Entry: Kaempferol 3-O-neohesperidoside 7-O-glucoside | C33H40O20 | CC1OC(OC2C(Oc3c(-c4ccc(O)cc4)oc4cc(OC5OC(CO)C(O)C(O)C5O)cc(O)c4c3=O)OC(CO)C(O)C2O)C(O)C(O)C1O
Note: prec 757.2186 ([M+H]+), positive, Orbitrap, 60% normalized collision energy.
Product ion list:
- major (over 30%): 287.0555 [C15H11O6+]
- moderate (5 to 30%): 85.0281 [C4H5O2+]
- minor (up to 5%): 71.0488 [C4H7O+]; 121.0282 [C7H5O2+]; 153.0179 [C7H5O4+]; 165.0182
